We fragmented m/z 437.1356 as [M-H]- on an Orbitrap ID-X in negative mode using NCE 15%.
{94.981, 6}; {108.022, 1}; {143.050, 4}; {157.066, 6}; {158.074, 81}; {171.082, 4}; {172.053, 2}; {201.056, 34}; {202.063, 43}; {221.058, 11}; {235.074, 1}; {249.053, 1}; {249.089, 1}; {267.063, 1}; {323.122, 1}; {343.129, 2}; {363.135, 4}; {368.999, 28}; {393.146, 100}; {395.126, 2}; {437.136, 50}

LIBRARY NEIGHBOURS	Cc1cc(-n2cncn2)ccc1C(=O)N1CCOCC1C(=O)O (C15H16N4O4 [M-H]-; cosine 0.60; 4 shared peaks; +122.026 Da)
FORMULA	C26H21F3O3
PRECURSOR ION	C26H20F3O3-
FRAGMENTS	393.146 C25H20F3O-, 363.135 C24H18F3-, 221.058 C13H8F3-, 202.063 C12H10O3-, 201.056 C12H9O3-, 171.082 C12H11O-, 158.074 C11H10O-, 157.066 C11H9O-
SMILES	CC#CC(CC(=O)O)c1ccc(OCc2cccc(-c3ccc(C(F)(F)F)cc3)c2)cc1
